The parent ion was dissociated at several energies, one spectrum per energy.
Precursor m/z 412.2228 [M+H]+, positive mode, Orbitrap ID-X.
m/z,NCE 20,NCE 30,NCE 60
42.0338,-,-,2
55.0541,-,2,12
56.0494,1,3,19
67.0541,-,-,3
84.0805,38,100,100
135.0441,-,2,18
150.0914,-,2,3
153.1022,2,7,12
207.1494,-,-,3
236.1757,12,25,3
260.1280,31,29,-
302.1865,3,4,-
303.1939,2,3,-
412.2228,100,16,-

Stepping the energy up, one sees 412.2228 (C23H30N3O4+) lose its lead to 84.0805 (C5H10N+).
Which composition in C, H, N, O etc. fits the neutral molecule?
C23H29N3O4
Deduced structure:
CC(C)(C)c1ccc(OCC2CCN(C(=O)CC3COc4ccccc4O3)C2)nn1
Best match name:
1-(3-{[(6-tert-butylpyridazin-3-yl)oxy]methyl}pyrrolidin-1-yl)-2-(2,3-dihydro-1,4-benzodioxin-2-yl)ethan-1-one
